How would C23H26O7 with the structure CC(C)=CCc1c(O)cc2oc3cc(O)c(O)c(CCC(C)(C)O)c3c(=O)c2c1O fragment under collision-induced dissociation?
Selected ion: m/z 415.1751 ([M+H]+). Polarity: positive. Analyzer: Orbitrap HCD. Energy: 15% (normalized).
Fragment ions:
119.085 4
341.101 100
359.112 3
397.164 82
